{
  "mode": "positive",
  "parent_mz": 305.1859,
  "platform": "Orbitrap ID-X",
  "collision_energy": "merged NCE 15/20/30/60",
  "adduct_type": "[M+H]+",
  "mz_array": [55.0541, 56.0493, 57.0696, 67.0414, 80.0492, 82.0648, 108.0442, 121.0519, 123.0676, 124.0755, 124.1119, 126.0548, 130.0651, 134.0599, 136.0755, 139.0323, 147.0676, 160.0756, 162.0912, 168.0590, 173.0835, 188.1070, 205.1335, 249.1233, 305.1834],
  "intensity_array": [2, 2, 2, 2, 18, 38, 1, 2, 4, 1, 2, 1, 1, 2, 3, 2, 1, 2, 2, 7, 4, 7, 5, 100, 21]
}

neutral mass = 304.1787
fragments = 249.1233 C13H17N2O3+, 205.1335 C12H17N2O+, 188.1070 C12H14NO+, 173.0835 C11H11NO+, 136.0755 C8H10NO+, 123.0676 C7H9NO+, 82.0648 C5H8N+, 80.0492 C5H6N+
formula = C17H24N2O3
smiles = COc1ccccc1N1CC2CC1CN2C(=O)OC(C)(C)C
